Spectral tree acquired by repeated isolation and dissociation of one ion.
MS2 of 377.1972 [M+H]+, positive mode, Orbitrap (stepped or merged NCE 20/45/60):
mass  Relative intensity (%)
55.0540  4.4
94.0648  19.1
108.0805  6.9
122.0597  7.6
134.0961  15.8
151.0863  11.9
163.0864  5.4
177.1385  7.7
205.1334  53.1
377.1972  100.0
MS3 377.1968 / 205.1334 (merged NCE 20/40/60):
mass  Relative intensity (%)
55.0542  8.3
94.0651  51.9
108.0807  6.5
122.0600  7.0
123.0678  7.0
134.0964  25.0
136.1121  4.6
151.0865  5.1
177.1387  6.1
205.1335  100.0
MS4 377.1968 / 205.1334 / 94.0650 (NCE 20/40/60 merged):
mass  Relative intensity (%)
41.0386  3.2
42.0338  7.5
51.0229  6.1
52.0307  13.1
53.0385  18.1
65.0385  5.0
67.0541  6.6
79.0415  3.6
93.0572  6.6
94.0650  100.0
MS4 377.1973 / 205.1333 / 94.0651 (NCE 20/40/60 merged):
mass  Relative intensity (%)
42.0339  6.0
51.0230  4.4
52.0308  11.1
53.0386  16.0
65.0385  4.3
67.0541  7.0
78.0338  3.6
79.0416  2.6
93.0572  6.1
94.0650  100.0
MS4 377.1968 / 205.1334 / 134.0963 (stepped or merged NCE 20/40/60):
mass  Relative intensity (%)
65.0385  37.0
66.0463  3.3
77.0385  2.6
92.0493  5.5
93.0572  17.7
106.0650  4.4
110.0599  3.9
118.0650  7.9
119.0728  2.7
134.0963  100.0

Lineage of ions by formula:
C22H25N4O2+, minus C10H8N2O gives C12H17N2O+, minus C6H9NO gives C6H8N+
C22H25N4O2+, minus C10H8N2O gives C12H17N2O+, minus C6H9NO gives C6H8N+
- Chemical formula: C22H24N4O2
- Any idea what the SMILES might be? Cn1ccc(CN2CCC(n3nc(-c4ccccc4)ccc3=O)CC2)cc1=O
